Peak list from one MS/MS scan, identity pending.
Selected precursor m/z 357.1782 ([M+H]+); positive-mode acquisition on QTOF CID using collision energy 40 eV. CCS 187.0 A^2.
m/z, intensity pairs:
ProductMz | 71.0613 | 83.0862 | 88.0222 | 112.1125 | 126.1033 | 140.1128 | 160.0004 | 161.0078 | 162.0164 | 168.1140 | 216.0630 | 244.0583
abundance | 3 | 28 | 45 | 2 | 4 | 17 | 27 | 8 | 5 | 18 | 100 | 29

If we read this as [M+H]+, the neutral should be 357.1782 - 1.0073 = 356.1709 Da.
Taking C16H28N4OS2 from the 56 candidates at 10 ppm (+1.3 ppm error, RDBE 5).
Top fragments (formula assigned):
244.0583 C9H14N3OS2+, loss of C7H15N
216.0630 C8H14N3S2+, loss of C8H15NO
162.0164 C4H8N3S2+, loss of C12H21NO
160.0004 C4H6N3S2+, loss of C12H23NO
83.0862 C6H11+, loss of C10H18N4OS2
ID: CC(C)C(Sc1nnc(N(C)C)s1)C(=O)N(C)C1CCCCC1  FORMULA: C16H28N4OS2
